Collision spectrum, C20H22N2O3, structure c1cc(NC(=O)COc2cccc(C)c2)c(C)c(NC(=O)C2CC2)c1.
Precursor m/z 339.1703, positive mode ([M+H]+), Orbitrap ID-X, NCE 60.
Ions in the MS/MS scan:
strong (>30%): 91.054 [C7H7+] 135.091 [C8H11N2+]
medium (5-30%): 69.033 [C4H5O+] 93.070 [C7H9+] 109.064 [C7H9O+] 119.060 [C7H7N2+] 121.064 [C8H9O+] 121.076 [C7H9N2+] 122.083 [C7H10N2+] 123.091 [C7H11N2+] 136.075 [C8H10NO+] 146.083 [C9H10N2+] 148.063 [C8H8N2O+] 161.071 [C9H9N2O+] 163.086 [C9H11N2O+] 175.087 [C10H11N2O+]
weak (<5%): 58.065 [C3H8N+] 118.065 [C8H8N+] 146.060 [C9H8NO+]
